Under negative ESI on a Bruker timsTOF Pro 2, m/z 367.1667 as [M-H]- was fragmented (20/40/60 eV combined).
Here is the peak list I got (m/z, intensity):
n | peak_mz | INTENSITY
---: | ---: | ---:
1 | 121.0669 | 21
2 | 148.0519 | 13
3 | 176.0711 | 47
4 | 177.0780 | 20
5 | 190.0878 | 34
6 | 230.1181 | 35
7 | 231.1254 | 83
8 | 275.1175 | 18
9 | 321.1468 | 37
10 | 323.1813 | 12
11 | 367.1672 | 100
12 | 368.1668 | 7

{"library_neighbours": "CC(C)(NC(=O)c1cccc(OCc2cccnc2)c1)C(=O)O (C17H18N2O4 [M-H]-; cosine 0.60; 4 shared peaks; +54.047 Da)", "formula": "C21H24N2O4", "rdbe": "11", "groups": "carboxylic acid; amide; benzene ring; pyridine; piperidine", "smiles": "C1CCN(C(=O)c2cc(C)c(OCc3cccnc3)c(C)c2)CC1C(=O)O"}
